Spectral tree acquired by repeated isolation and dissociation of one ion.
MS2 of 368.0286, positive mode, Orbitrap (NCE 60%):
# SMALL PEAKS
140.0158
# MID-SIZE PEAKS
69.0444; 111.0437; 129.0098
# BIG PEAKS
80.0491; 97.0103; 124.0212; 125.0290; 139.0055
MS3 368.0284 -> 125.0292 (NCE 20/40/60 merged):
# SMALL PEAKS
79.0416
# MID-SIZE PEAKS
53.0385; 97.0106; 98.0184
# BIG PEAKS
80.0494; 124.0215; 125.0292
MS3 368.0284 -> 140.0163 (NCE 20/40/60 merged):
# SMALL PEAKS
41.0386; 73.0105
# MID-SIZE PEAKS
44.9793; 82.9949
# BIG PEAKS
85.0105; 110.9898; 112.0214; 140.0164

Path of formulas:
C15H15ClN3O2S2+ -(C9H8ClN2O2S)-> C6H7NS+
C15H15ClN3O2S2+ -(C9H9ClN2OS)-> C6H6NOS+
{"adduct": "[M+H]+", "formula": "C15H14ClN3O2S2", "smiles": "O=S(=O)(NCC(c1ccsc1)n1cccn1)c1ccccc1Cl"}
